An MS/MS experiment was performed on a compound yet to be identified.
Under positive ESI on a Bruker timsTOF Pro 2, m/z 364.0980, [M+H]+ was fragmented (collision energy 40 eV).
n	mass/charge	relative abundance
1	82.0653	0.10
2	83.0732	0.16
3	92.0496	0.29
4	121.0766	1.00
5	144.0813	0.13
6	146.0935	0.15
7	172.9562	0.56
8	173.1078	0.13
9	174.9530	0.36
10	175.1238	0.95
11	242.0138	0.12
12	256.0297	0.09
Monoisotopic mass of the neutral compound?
363.0905
Formula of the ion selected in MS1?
C18H20Cl2N3O+
Annotated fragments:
175.1238 C11H15N2+, 172.9562 C7H3Cl2O+, 121.0766 C7H9N2+
Which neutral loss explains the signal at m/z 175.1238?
C7H5Cl2NO
Proposed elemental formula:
C18H19Cl2N3O
Total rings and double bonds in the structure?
10
Functional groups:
amide; tertiary amine; benzene ring; pyridine; piperidine; aryl chloride
Proposed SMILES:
O=C(NC1CCN(Cc2ccccn2)CC1)c1ccc(Cl)cc1Cl
